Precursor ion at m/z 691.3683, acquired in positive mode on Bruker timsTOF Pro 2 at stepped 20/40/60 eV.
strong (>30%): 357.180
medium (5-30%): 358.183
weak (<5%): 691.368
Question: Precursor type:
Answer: [2M+Na]+
Question: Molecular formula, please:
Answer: C18H26N2O4
